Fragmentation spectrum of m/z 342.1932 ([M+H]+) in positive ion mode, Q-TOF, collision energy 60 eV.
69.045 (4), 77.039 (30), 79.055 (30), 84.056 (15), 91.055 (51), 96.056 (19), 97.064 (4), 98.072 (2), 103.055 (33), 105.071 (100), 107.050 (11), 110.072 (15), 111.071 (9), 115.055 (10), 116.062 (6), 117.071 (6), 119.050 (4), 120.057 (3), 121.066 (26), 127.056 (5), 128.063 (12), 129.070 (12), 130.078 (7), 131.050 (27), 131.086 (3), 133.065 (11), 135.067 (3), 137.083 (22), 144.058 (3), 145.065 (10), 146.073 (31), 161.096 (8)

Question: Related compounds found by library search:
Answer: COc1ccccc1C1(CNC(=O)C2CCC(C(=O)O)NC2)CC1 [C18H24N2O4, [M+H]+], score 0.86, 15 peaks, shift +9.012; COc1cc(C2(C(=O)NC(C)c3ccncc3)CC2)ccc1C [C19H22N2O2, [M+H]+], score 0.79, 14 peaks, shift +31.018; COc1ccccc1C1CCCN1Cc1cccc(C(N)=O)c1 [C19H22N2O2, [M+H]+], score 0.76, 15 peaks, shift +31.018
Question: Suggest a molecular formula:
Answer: C18H23N5O2
Question: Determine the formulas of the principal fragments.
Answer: 105.071 C8H9+, 103.055 C8H7+, 91.055 C7H7+
Question: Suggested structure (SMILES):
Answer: n1nc2n(c1C)CC(C(=O)NCC1(c3ccccc3OC)CC1)NC2
Question: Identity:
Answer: N-{[1-(2-methoxyphenyl)cyclopropyl]methyl}-3-methyl-5H,6H,7H,8H-[1,2,4]triazolo[4,3-a]pyrazine-6-carboxamide
